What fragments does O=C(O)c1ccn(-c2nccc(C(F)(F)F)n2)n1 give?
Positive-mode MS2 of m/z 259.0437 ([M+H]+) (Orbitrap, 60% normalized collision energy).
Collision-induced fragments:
53.002:5 68.995:6[CF3+] 97.020:12 132.026:5 143.025:7 147.017:11[C5H2F3N2+] 148.024:11[C5H3F3N2+] 161.046:6[C7H5N4O+] 163.031:6 163.042:10 165.027:100 166.021:5 189.039:8 211.043:9[C8H5F2N4O+] 259.044:29[C9H6F3N4O2+]
